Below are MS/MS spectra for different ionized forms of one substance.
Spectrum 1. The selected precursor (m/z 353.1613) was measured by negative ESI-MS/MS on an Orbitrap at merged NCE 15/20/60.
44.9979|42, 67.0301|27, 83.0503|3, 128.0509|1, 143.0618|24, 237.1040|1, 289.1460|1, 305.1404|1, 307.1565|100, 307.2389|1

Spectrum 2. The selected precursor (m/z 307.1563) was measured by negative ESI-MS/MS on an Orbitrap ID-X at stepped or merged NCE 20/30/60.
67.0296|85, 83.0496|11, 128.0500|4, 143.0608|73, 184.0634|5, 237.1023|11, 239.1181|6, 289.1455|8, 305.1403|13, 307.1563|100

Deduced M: 308.1631 from 353.1613 as [M+HCOO]-; 308.1636 from 307.1563 as [M-H]-.
1. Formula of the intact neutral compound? C18H20N4O
2. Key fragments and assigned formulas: from the [M-H]- precursor, 289.1455 C18H17N4-, 239.1181 C15H15N2O-, 143.0608 C9H7N2-, 83.0496 C5H7O-, 67.0296 C3H3N2-
3. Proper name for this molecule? rac-(1R,2R)-4-[(1H-pyrazol-1-yl)methyl]-2-[(quinolin-4-yl)amino]cyclopentan-1-ol
4. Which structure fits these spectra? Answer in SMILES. OC1CC(Cn2cccn2)CC1Nc1ccnc2ccccc12
